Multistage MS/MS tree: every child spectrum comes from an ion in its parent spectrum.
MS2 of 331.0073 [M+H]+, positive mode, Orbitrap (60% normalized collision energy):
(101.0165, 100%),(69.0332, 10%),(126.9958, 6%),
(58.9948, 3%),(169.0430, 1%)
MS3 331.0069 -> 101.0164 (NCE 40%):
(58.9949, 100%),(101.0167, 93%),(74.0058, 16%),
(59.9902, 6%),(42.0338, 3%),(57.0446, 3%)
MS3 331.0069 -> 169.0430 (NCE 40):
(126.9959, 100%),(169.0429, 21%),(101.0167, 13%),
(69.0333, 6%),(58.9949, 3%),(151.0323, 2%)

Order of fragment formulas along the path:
C13H13Cl2N2O2S+ -(C10H8Cl2O2)-> C3H5N2S+
C13H13Cl2N2O2S+ -(C6H4Cl2O)-> C7H9N2OS+
formula	C13H12Cl2N2O2S
smiles	C(CCOc1ccc(Cl)cc1Cl)C(=O)Nc1nccs1
name	4-(2,4-dichlorophenoxy)-N-(1,3-thiazol-2-yl)butanamide
